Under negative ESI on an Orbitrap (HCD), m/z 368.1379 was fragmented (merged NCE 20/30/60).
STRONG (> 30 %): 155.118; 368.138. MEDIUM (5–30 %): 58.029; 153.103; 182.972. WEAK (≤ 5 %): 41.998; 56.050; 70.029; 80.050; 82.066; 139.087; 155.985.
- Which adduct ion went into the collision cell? [M-H]-
- Best-fit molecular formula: C17H24ClN3O4
- Assigned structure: COc1cc(NC(=O)N2CCCC(CNC(C)=O)C2)c(OC)cc1Cl
